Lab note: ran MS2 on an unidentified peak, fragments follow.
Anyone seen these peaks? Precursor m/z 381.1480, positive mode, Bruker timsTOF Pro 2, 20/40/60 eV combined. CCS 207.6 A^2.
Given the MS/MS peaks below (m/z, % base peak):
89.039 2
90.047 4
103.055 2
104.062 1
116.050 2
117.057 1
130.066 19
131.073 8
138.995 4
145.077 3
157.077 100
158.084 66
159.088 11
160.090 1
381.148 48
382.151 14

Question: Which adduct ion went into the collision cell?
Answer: [M+H]+
Question: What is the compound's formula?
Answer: C21H21ClN4O
Question: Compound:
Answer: 1-(4-chlorobenzoyl)-4-{[4-(1H-imidazol-1-yl)phenyl]methyl}piperazine
Question: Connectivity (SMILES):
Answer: O=C(c1ccc(Cl)cc1)N1CCN(Cc2ccc(-n3ccnc3)cc2)CC1
